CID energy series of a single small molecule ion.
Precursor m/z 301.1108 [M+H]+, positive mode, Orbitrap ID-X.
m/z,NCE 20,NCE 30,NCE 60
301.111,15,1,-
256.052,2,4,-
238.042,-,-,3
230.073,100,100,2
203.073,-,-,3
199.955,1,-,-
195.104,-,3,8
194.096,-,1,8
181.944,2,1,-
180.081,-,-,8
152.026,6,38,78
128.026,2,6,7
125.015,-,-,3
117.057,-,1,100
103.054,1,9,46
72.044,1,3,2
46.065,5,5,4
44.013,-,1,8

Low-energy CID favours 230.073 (C14H13ClN+), whereas high-energy CID favours 117.057 (C8H7N+).
fragments	230.073 C14H13ClN+, 152.026 C8H7ClN+, 117.057 C8H7N+, 103.054 C8H7+
formula	C17H17ClN2O
class	Organoheterocyclic compounds > Benzoxazines
smiles	CCN=C1Nc2ccc(Cl)cc2C(C)(c2ccccc2)O1
